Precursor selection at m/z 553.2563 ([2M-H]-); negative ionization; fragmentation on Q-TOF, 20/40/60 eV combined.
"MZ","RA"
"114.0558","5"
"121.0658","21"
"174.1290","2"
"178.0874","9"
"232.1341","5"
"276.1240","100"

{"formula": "C15H19NO4", "rdbe": "7", "smiles": "Cc1cccc(C)c1OCC(=O)N1CCC(C(=O)O)C1"}
